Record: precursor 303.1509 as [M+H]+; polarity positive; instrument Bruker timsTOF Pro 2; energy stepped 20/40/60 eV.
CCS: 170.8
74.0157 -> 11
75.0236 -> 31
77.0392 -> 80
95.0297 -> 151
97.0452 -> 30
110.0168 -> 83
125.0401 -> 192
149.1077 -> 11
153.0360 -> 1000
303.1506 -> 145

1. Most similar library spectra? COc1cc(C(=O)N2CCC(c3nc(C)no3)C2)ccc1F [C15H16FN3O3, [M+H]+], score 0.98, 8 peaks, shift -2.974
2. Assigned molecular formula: C17H19FN2O2
3. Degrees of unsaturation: 9
4. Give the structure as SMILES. COc1cc(C(=O)N(C)c2ccccc2N(C)C)ccc1F
